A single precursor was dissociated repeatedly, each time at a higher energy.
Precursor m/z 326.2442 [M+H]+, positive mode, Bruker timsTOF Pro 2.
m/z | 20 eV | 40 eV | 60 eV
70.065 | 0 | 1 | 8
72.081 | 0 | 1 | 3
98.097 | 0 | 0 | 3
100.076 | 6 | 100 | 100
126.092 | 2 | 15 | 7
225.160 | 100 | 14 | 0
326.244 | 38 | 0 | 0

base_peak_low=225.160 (C12H21N2O2+); base_peak_high=100.076 (C5H10NO+)
Which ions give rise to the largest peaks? 225.160 C12H21N2O2+, 126.092 C7H12NO+, 100.076 C5H10NO+. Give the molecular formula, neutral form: C17H31N3O3. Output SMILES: COC1CCN(C2CCCC2N(C)C(=O)CN2CCOCC2)C1.
